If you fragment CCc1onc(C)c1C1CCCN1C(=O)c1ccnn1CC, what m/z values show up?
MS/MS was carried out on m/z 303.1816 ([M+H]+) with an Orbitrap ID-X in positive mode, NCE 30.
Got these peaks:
High, 30-100%: 123.0552, 303.1815. Mid, 5-30%: 70.0650, 95.0240, 122.0964, 164.0818, 164.1070, 192.1131, 234.1238. Low, 0-5%: 94.0651, 147.0804, 206.0924.
